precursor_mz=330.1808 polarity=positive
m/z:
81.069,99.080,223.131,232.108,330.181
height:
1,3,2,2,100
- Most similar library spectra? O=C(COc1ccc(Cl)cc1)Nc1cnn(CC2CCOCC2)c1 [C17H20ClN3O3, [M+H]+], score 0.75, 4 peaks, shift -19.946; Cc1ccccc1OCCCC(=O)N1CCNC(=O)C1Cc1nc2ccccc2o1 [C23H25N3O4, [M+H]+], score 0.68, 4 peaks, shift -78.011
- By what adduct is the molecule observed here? [M+H]+
- Monoisotopic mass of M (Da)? 329.1739
- Formulas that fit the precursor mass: C15H27ClF3NO (+0.6 ppm), C18H23N3O3 (-1.3 ppm), C10H25ClFN7O2 (-2.1 ppm), C11H29ClN5O2P (-3.7 ppm); 18 CHNOPSFCl formulas within 5 ppm
- what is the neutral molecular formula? C18H23N3O3
- Molecular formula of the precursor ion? C18H24N3O3+
- Unsaturation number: 9
- Give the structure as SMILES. Cc1ccccc1OCC(=O)Nc1cnn(CC2CCCCO2)c1
- Instrument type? Orbitrap ID-X
- CE: NCE 20
